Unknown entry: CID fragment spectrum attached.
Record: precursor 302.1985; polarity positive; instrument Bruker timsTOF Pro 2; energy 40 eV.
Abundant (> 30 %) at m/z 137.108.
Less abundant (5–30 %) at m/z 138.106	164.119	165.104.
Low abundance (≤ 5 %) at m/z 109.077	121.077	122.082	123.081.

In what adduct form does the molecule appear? [M+H]+. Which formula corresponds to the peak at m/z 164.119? C9H14N3+. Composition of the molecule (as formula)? C16H23N5O. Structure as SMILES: N(C)(C)c1ccc(NC(=O)C(C)c2c(C)nn(C)c2C)nc1.
